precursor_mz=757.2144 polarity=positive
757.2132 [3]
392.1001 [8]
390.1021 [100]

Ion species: [2M+Na]+. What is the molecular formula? C17H22ClN3O2S. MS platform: Bruker timsTOF Pro 2. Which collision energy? 20 eV. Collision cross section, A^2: 263.4.
